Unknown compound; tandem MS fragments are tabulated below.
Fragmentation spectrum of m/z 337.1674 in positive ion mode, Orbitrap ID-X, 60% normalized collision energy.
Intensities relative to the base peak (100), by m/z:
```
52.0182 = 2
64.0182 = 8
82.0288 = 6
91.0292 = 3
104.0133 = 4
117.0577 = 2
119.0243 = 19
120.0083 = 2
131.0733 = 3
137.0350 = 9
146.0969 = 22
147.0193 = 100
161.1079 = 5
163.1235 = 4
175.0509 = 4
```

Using [M+H]+, the arithmetic 337.1674 - 1.0073 gives 336.1601 Da for M.
5 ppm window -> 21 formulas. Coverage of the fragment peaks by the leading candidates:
C17H25N2O3P -0.5 ppm, 100%
C18H25ClN2O2 -1.0 ppm, 100%
C16H21FN4O3 +1.1 ppm, 100%
C10H22FN8O2P +4.1 ppm, 36%
C19H20N4O2 +4.5 ppm, 100%
Rather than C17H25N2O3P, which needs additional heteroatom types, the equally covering C19H20N4O2 is selected (+4.5 ppm, RDBE 12).
What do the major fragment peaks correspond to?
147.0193 C7H3N2O2+, loss of C12H18N2
146.0969 C10H12N+, loss of C9H9N3O2
119.0243 C6H3N2O+, loss of C13H18N2O
82.0288 C4H4NO+, loss of C15H17N3O
64.0182 C4H2N+, loss of C15H19N3O2
Identified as CCc1noc2ncc(C(=O)N3CCC(c4ccccn4)CC3)cc12 (molecular formula C19H20N4O2).
